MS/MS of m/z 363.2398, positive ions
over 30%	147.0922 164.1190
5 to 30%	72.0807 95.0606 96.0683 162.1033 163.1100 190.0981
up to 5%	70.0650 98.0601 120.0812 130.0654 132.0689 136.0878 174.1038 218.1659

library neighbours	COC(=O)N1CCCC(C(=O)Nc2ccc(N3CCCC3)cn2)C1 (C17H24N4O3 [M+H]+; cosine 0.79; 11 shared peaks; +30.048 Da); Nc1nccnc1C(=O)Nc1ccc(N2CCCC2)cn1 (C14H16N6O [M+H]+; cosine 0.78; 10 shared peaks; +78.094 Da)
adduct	[M+H]+
neutral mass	362.2318
candidate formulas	C12H30N10OS (+0.1 ppm), C19H30N4O3 (+2.0 ppm), C13H31N8O2P (+4.9 ppm), C19H30F4N2 (-5.5 ppm); 23 CHNOPSFCl formulas within 10 ppm
formula	C19H30N4O3
fragments	164.1190 C9H14N3+, 147.0922 C9H11N2+, 95.0606 C5H7N2+
smiles	CC(C)C(NC(=O)OC(C)(C)C)C(=O)Nc1ccc(N2CCCC2)cn1
instrument	Bruker timsTOF Pro 2
collision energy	60 eV
ccs	198.7
